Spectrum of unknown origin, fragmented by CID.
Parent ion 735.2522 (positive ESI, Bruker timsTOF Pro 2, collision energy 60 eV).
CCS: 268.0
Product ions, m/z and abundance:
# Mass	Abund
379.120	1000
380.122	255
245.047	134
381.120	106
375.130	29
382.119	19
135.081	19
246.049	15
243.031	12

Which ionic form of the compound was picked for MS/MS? [2M+Na]+. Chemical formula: C18H20N4O2S. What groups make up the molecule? amide; methoxy; benzene ring; pyrazole; thiazole. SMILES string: COc1ccccc1C(C)N(C)C(=O)c1csc(-c2cnn(C)c2)n1. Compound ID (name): N-[1-(2-methoxyphenyl)ethyl]-N-methyl-2-(1-methyl-1H-pyrazol-4-yl)-1,3-thiazole-4-carboxamide.
